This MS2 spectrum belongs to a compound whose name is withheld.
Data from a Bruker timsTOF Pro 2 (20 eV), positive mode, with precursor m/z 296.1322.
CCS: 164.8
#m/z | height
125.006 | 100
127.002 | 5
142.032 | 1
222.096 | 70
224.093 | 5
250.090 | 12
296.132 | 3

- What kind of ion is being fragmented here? [M+H]+
- Computed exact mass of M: 295.1242
- Elemental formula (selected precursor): C15H22NO3S+
- Main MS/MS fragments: 250.090 C13H16NO2S+; 222.096 C12H16NOS+; 125.006 C6H5OS+
- Assign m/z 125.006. C6H5OS+
- Losses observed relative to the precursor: C2H6O (ethanol) to 250.090, C3H6O2 (C3H6O2 (methyl acetate or propionic acid)) to 222.096
- Candidate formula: C15H21NO3S
- What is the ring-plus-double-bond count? 6
- Functional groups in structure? ester, amide, thiophene
- Annotated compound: ethyl 1-(3-methylthiophene-2-amido)cyclohexane-1-carboxylate
- Best-matching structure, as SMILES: CCOC(=O)C1(NC(=O)c2sccc2C)CCCCC1
